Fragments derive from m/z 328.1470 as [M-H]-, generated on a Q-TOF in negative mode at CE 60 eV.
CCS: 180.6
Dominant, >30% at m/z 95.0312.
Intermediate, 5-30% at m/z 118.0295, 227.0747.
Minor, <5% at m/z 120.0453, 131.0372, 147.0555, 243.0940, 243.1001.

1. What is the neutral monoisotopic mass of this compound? 329.1540
2. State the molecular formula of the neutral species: C18H20FN3O2
3. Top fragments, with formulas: 227.0747 C14H10FNO-, 118.0295 C7H4NO-, 95.0312 C6H4F-
4. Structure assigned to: 4-fluoro-N-[3-({[(propan-2-yl)carbamoyl]amino}methyl)phenyl]benzamide
5. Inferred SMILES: Fc1ccc(C(=O)Nc2cccc(CNC(=O)NC(C)C)c2)cc1
